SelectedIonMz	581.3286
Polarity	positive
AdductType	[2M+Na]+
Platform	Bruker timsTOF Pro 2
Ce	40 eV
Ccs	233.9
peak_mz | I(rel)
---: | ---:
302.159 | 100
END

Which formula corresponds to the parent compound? C13H21N5O2. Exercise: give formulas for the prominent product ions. 302.159 C13H21N5NaO2+. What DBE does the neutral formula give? 6.
